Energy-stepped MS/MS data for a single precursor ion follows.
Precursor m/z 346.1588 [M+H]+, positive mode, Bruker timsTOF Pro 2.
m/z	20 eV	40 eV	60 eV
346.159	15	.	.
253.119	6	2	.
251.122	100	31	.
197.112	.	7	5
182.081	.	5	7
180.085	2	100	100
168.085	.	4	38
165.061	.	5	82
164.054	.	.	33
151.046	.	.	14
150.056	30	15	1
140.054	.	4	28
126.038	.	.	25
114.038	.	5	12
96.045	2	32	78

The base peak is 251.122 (C13H19N2OS+) when the collision energy is low and 180.085 (C10H14NS+) when it is high.
Question: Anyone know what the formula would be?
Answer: C18H23N3O2S
Question: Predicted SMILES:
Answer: C(Cn1ccccc1=O)C(=O)N1CCCC(c2nc(C)c(C)s2)C1
